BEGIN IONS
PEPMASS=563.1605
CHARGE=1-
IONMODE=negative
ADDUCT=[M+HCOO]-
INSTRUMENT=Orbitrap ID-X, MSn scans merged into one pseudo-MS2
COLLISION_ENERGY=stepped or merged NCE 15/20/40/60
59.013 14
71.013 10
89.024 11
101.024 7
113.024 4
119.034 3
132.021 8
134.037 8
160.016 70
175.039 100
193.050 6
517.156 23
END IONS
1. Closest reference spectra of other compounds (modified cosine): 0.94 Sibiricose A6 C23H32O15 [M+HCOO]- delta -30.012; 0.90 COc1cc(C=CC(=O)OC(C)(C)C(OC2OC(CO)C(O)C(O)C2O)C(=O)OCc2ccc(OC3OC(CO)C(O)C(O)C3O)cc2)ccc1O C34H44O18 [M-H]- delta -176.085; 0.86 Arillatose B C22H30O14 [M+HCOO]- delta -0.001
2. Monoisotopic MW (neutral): 518.1636
3. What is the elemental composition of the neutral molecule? C22H30O14
4. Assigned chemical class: Phenylpropanoids and polyketides > Cinnamic acids and derivatives > Hydroxycinnamic acids and derivatives
5. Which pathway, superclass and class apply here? Shikimates and Phenylpropanoids; Phenylpropanoids (C6-C3)
6. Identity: Sibiricose A5
7. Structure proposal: OC1C(CO)OC(CO)(OC2OC(CO)C(O)C(O)C2O)C1OC(=O)C=Cc1ccc(O)c(OC)c1
8. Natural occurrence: Polygala tenuifolia, Polygala sibirica and others
